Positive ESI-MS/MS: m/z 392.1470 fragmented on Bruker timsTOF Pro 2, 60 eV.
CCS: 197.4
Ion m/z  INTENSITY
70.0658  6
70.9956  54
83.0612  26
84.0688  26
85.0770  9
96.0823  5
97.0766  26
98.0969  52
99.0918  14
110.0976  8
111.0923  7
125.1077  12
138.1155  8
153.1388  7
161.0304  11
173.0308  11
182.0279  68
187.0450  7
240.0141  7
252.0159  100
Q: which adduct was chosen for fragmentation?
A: [M+H]+
Q: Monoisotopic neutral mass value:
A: 391.1388
Q: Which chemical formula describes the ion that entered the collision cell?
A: C19H26N3O2S2+
Q: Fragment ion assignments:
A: 252.0159 C11H10NO2S2+; 98.0969 C6H12N+; 84.0688 C4H8N2+
Q: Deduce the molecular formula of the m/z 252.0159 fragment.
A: C11H10NO2S2+
Q: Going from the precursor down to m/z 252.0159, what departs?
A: C8H16N2
Q: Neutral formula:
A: C19H25N3O2S2
Q: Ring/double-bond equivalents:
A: 9
Q: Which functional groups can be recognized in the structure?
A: tertiary amine, benzene ring, piperazine, thiazole
Q: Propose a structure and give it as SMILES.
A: CS(=O)(=O)c1ccc(-c2nc(CN3CCN(CC4CC4)CC3)cs2)cc1
